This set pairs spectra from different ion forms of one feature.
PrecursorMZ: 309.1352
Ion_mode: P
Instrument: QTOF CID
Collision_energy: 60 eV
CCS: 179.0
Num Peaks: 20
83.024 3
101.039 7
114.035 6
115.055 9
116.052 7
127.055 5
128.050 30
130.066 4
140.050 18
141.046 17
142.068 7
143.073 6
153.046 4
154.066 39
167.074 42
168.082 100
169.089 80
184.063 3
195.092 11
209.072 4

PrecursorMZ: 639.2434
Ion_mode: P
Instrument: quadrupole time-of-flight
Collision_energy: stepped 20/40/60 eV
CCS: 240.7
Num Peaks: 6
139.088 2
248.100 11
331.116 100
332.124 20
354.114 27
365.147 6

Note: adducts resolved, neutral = 308.1279 from 309.1352 as [M+H]+; 308.1271 from 639.2434 as [2M+Na]+.
{"formula": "C17H16N4O2", "fragments": "from the [M+H]+ precursor, 169.089 C12H11N+; 168.082 C12H10N+; 167.074 C12H9N+; 154.066 C11H8N+; 128.050 C9H6N+", "smiles": "n1oc(-c2cc(C3CC3)nc3ccccc23)nc1CC(=O)NC", "name": "2-[5-(2-cyclopropylquinolin-4-yl)-1,2,4-oxadiazol-3-yl]-N-methylacetamide"}
